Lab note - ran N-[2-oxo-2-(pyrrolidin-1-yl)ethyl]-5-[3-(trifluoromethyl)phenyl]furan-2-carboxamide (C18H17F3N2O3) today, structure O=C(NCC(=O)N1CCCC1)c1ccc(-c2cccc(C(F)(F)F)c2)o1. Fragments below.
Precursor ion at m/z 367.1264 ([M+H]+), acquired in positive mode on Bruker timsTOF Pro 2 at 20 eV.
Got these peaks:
72.081 100 C4H10N+
155.082 6 C7H11N2O2+
239.032 38 C12H6F3O2+
268.058 38 C13H9F3NO2+
296.053 56 C14H9F3NO3+
349.117 3 C18H16F3N2O2+
367.127 16 C18H18F3N2O3+
CCS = 189.6
